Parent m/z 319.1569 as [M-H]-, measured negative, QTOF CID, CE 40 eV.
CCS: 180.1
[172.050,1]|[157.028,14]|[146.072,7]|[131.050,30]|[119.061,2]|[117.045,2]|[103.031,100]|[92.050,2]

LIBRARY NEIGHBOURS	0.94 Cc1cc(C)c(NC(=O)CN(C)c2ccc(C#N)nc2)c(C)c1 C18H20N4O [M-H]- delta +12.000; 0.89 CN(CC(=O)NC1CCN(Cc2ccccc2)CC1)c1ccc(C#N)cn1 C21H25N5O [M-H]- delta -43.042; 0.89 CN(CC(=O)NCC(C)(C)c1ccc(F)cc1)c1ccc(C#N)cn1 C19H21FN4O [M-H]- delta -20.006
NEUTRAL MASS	320.1637
FORMULA	C19H20N4O
SMILES	CN(CC(=O)NCC1(c2ccccc2)CC1)c1ccc(C#N)cn1
NAME	2-[(5-cyanopyridin-2-yl)(methyl)amino]-N-[(1-phenylcyclopropyl)methyl]acetamide
